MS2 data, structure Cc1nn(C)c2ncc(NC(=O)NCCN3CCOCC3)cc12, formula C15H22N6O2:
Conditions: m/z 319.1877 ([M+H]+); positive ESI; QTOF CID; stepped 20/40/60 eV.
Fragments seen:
mz,intensity,formula
70.065,3,C4H8N+
84.081,2,C5H10N+
114.092,41,C6H12NO+
119.024,4,
131.118,40,C6H15N2O+
134.072,16,C7H8N3+
148.051,4,
157.098,13,C7H13N2O2+
161.083,21,C8H9N4+
163.098,2,C8H11N4+
174.054,3,
189.078,47,C9H9N4O+
232.120,100,C11H14N5O+
319.188,50,C15H23N6O2+
Ion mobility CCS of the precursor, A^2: 182.6
